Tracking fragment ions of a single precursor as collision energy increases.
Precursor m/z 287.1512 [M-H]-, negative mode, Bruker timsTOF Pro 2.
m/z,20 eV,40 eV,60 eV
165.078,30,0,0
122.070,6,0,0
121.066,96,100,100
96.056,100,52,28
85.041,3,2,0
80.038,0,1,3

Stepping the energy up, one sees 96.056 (C4H6N3-) lose its lead to 121.066 (C8H9O-).
- Annotate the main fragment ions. 165.078 C7H9N4O-; 121.066 C8H9O-; 96.056 C4H6N3-
- Top-ranked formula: C15H20N4O2
- Which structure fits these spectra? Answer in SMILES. c1cc(CNC(=O)NCCOc2ccc(C)cc2C)n[nH]1
